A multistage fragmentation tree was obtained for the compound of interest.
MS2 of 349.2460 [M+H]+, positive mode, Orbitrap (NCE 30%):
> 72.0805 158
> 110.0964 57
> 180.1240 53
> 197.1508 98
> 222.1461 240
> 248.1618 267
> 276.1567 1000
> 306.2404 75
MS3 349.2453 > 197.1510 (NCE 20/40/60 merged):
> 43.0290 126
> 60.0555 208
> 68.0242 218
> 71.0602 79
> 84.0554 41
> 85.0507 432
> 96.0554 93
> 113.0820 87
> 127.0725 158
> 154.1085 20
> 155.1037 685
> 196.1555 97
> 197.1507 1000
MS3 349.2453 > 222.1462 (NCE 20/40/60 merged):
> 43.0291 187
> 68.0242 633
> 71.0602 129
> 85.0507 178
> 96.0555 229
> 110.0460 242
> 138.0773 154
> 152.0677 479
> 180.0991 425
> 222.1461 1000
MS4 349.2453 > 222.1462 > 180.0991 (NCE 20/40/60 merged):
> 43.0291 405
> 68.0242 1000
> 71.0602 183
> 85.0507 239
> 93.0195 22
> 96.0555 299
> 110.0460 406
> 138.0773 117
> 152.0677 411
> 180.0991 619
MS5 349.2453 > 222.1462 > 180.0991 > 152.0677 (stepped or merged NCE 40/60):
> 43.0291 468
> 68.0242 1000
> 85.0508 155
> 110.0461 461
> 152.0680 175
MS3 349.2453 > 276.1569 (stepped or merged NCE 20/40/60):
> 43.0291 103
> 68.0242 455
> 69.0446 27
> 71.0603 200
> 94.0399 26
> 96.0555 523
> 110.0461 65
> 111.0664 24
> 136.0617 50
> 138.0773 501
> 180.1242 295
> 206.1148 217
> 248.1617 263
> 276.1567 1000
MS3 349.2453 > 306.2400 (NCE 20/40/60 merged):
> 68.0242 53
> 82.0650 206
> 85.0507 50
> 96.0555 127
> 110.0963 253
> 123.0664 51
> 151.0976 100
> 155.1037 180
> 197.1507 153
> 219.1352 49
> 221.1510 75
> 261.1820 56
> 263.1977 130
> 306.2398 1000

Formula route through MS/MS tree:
C16H29N8O+ -(C8H12N2O)-> C8H17N6+
C16H29N8O+ -(C7H13NO)-> C9H16N7+ -(C3H6)-> C6H10N7+ -(C2H4)-> C4H6N7+
C16H29N8O+ -(C4H11N)-> C12H18N7O+
C16H29N8O+ -(CHNO)-> C15H28N7+
Q: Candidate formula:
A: C16H28N8O
Q: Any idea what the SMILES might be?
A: CCNc1nc(NC(C)C)nc(N(C#N)C(C)C(=O)N(CC)CC)n1
